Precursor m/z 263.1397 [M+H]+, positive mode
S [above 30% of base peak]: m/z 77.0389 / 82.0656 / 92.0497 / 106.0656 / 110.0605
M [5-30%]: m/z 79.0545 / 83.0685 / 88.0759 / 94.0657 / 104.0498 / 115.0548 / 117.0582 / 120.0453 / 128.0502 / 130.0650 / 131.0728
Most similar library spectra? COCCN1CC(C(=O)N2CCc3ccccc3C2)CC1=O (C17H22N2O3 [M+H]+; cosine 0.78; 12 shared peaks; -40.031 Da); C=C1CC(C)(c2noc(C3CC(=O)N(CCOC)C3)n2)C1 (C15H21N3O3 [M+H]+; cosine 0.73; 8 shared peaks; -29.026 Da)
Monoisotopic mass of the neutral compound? 262.1317
Formulas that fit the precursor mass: C14H18N2O3 (+2.6 ppm), C12H15FN6 (-6.9 ppm), C14H18F4 (-7.8 ppm); 13 CHNOPSFCl formulas within 10 ppm
Chemical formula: C14H18N2O3
Label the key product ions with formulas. 120.0453 C7H6NO+, 117.0582 C8H7N+, 110.0605 C6H8NO+, 106.0656 C7H8N+, 92.0497 C6H6N+, 82.0656 C5H8N+, 79.0545 C6H7+, 77.0389 C6H5+
Detected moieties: amide, lactam, methoxy, benzene ring
Assigned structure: COCCN1CC(C(=O)Nc2ccccc2)CC1=O
Instrument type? Bruker timsTOF Pro 2
CE: 60 eV
CCS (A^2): 162.1
